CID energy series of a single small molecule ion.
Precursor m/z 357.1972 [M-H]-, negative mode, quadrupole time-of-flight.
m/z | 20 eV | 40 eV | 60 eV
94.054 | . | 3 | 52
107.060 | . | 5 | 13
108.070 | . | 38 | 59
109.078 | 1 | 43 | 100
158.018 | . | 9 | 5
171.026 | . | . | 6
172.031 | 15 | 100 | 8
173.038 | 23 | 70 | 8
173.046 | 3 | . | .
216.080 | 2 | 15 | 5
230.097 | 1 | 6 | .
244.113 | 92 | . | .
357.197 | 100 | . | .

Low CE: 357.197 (C16H29N4O3S-) most intense. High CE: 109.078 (C6H9N2-) most intense.
1. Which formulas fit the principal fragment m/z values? 244.113 C10H18N3O2S-; 216.080 C8H14N3O2S-; 173.038 C6H9N2O2S-; 172.031 C6H8N2O2S-; 109.078 C6H9N2-; 108.070 C6H8N2-; 107.060 C6H7N2-; 94.054 C5H6N2-
2. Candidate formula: C16H30N4O3S
3. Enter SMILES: S(=O)(=O)(c1c(C)nn(CC(=O)NC(C)(C)CC)c1C)N(CC)CC
4. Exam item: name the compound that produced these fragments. 2-[4-(diethylsulfamoyl)-3,5-dimethyl-1H-pyrazol-1-yl]-N-(2-methylbutan-2-yl)acetamide
